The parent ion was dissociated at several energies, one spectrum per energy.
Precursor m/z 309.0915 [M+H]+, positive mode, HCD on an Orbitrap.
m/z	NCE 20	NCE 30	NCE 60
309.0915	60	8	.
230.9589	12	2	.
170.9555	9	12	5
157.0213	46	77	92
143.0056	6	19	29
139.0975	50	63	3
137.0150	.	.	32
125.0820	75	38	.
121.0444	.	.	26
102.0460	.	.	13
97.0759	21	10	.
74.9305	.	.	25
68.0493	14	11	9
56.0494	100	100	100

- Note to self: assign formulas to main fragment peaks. 157.0213 C8H7ClF+, 143.0056 C7H5ClF+, 139.0975 C6H11N4+, 137.0150 C8H6Cl+, 125.0820 C5H9N4+, 121.0444 C8H6F+, 68.0493 C4H6N+, 56.0494 C3H6N+
- Which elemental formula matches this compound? C14H14ClFN4O
- Compound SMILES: O=C(CCc1c(F)cccc1Cl)N1CC(n2ccnn2)C1
